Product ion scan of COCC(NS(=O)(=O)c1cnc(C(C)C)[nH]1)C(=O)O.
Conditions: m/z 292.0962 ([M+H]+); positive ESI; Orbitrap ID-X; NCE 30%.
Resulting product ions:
58.0287 15
70.0650 19
73.0521 37
74.0599 33
81.0446 15
150.1024 26
157.0428 81
159.0585 14
191.0484 100
246.0905 39
292.0962 9
